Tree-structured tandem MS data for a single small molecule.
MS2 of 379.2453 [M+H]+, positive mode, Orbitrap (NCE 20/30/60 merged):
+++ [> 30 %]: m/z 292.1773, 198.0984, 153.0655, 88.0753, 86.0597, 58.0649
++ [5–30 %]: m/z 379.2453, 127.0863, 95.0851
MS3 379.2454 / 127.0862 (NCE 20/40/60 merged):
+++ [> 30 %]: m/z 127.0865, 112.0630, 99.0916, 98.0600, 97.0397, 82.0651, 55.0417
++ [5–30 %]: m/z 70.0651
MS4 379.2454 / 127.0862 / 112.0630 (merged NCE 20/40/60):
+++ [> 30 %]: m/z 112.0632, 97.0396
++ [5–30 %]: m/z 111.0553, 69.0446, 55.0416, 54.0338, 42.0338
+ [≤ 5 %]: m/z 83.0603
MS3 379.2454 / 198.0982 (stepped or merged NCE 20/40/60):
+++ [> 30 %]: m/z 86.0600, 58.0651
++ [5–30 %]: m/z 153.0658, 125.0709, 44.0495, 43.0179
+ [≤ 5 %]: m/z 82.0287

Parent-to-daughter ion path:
C18H31N6O3+, minus C12H20N4O2 gives C6H11N2O+, minus CH3 gives C5H8N2O+
C18H31N6O3+, minus C11H19NO gives C7H12N5O2+
{"formula": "C18H30N6O3", "smiles": "CN(C)C(=O)Cn1cc(C(=O)NCC2(N3CCOCC3)CCCCC2)nn1"}
